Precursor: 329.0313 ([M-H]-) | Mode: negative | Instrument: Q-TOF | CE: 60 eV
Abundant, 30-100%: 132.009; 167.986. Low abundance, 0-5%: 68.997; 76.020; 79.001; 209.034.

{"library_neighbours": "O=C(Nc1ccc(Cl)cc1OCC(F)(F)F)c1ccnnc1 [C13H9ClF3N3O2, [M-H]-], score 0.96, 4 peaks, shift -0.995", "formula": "C14H10ClF3N2O2", "fragments": "167.986 C7H3ClNO2-, 132.009 C7H2NO2-, 76.020 C5H2N-", "rdbe": "9", "smiles": "c1c(Cl)ccc(NC(=O)c2ccncc2)c1OCC(F)(F)F"}
